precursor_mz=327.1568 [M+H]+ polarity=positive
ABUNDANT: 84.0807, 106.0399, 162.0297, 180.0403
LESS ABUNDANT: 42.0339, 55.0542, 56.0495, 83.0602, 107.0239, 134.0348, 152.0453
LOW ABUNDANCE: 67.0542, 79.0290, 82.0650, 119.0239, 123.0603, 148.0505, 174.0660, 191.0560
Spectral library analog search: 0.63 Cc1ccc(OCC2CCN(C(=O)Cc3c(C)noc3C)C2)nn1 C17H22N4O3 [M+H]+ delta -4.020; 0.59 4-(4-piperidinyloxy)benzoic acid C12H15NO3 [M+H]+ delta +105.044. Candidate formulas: C16H18N6O2 (+1.2 ppm), C8H19F5N6O2 (+1.7 ppm), C15H22F4O3 (-3.0 ppm), C15H23ClN4O2 (-4.4 ppm), C14H28FO3PS (+4.4 ppm); 23 CHNOPSFCl formulas within 5 ppm. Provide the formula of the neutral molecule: C16H18N6O2. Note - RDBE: 11. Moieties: amide, pyridine, piperidine, imidazole, pyrazole. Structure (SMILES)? Cc1cnn(C2CCN(C(=O)c3ccnc4[nH]c(=O)[nH]c34)CC2)c1. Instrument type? Orbitrap ID-X. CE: NCE 60%.
